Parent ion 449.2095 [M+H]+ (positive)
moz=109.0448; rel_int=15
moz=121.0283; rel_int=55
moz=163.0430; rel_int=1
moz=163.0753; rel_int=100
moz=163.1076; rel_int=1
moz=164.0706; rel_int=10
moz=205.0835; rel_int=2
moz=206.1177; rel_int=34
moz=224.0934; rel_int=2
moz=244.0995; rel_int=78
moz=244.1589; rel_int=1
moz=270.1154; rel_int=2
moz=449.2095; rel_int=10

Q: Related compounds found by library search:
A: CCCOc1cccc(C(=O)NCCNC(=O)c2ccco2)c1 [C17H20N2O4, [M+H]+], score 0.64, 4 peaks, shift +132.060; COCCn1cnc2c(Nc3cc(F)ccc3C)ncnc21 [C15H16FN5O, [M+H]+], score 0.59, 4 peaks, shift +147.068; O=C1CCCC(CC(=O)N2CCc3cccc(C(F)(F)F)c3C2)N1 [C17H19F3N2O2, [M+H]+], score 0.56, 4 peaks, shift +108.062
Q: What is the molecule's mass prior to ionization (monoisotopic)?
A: 448.2023
Q: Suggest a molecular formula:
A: C24H25FN6O2
Q: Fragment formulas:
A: 244.0995 C12H11FN5+, 206.1177 C12H16NO2+, 163.0753 C10H11O2+, 121.0283 C7H5O2+, 109.0448 C7H6F+
Q: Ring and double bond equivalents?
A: 15
Q: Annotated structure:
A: CC(C)Oc1ccc(C(=O)NCCn2ncc3c(NCc4ccc(F)cc4)ncnc32)cc1
Q: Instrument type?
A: Orbitrap ID-X
Q: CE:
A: 30% (normalized)
